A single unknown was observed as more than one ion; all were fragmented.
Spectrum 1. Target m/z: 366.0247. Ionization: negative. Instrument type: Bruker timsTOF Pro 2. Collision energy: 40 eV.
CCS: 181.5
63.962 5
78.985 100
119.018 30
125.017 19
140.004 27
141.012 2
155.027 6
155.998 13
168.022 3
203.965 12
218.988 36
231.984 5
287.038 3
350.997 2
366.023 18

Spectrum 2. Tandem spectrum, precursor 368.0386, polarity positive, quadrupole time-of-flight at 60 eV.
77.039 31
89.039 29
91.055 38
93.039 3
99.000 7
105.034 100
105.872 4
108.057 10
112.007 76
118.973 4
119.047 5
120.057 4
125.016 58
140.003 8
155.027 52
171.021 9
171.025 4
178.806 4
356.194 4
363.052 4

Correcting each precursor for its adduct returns 367.0320 from 366.0247 as [M-H]-; 367.0313 from 368.0386 as [M+H]+.
{"formula": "C13H18ClNO5S2", "fragments": "from the [M+H]+ precursor, 155.027 C8H8ClO+, 125.016 C7H6Cl+, 105.034 C7H5O+, 91.055 C7H7+, 77.039 C6H5+", "smiles": "COc1cc(C)c(S(=O)(=O)NCC2(S(C)(=O)=O)CC2)cc1Cl"}
